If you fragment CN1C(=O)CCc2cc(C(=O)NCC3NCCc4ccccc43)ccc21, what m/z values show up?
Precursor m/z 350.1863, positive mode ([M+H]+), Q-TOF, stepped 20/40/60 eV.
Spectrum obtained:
91.054;3%, 115.054;4%, 117.058;9%, 118.065;4%, 129.070;3%, 132.081;11%, 142.065;3%, 146.097;9%, 160.076;10%, 188.071;100%, 333.161;6%, 350.188;47%
CCS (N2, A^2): 192.9
